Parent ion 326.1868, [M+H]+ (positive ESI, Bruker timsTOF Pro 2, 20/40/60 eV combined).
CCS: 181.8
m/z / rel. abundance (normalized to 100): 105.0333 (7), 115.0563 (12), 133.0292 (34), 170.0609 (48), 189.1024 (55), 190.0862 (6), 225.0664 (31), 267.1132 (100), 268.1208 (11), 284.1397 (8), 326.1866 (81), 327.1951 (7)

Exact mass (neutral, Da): 325.1790
Q: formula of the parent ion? C19H24N3O2+
Fragmentation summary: 267.1132 C16H15N2O2+; 225.0664 C13H9N2O2+; 189.1024 C11H13N2O+; 170.0609 C11H8NO+; 133.0292 C8H5O2+
Are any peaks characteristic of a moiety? 105.0333 = benzoyl
Candidate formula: C19H23N3O2
Sum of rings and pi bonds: 10
Which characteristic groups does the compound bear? amide, benzene ring, pyridine
What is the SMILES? c1ccc(C(=O)N(c2cccnc2)C(C)C)cc1C(=O)NCCC
